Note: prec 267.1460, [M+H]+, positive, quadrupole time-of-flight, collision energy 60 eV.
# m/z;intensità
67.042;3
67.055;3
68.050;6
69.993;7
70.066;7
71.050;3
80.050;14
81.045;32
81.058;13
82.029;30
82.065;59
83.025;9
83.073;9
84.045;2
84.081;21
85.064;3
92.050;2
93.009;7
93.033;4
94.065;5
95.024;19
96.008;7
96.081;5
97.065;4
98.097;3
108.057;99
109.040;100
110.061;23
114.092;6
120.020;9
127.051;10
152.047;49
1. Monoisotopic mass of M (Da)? 266.1379
2. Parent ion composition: C12H19N4O3+
3. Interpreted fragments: 152.047 C6H6N3O2+, 109.040 C5H5N2O+, 108.057 C5H6N3+, 82.065 C5H8N+, 81.045 C4H5N2+
4. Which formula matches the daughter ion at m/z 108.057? C5H6N3+
5. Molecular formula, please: C12H18N4O3
6. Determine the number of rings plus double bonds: 6
7. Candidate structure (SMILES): COc1nccc(NC(=O)N2CCCC(OC)C2)n1
